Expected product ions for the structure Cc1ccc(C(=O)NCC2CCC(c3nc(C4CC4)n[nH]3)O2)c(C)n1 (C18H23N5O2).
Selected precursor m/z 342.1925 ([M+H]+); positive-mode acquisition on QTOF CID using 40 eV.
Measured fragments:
77.0398   47 = C6H5+, 79.0556   52, 106.0661   601 = C7H8N+, 134.0607   999 = C8H8NO+, 138.0670   22 = C6H8N3O+, 174.1035   92 = C10H12N3+, 192.1142   99 = C10H14N3O+
